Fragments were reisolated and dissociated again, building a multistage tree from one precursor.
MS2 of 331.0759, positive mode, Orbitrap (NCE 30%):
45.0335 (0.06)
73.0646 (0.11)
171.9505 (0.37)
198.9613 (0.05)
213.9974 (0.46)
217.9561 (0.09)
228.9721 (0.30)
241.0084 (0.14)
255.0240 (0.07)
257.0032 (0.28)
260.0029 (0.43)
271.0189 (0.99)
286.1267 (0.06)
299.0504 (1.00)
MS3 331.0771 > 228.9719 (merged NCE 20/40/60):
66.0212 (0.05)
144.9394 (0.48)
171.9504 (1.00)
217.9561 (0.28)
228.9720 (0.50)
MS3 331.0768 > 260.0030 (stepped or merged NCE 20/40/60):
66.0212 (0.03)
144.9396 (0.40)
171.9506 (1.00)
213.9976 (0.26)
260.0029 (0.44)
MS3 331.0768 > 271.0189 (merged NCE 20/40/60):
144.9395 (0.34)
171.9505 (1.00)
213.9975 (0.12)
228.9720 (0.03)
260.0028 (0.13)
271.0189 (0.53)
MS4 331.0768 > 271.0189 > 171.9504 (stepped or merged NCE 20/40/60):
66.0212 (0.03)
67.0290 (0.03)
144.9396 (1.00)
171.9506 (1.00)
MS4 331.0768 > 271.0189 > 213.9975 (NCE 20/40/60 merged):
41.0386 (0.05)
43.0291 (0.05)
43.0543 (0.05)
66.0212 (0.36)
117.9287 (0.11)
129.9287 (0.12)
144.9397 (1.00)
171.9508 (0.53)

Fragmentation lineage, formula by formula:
C12H20BrN4O2+ -(C6H14O)-> C6H6BrN4O+
C12H20BrN4O2+ -(C4H9N)-> C8H11BrN3O2+
C12H20BrN4O2+ -(C3H8O)-> C9H12BrN4O+ -(C5H9NO)-> C4H3BrN3+
C12H20BrN4O2+ -(C3H8O)-> C9H12BrN4O+ -(C2H3NO)-> C7H9BrN3+
- Which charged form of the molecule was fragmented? [M+H]+
- Candidate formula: C12H19BrN4O2
- Please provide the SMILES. COCCCNC(=O)c1nc(NC(C)C)ncc1Br
